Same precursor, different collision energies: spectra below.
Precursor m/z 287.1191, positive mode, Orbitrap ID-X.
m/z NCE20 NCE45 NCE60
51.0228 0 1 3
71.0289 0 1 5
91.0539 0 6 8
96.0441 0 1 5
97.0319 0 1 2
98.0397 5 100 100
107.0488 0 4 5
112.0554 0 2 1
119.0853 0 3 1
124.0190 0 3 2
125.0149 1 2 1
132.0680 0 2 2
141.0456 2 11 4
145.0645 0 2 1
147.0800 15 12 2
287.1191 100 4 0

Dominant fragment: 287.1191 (C16H16FN2O2+) at low energy, 98.0397 (C5H5FN+) at high energy.
Selected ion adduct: [M+H]+. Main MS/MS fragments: 147.0800 C10H11O+, 141.0456 C6H6FN2O+, 98.0397 C5H5FN+. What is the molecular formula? C16H15FN2O2. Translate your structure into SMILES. C1Cc2ccccc2OCC1NC(=O)c1ccncc1F.
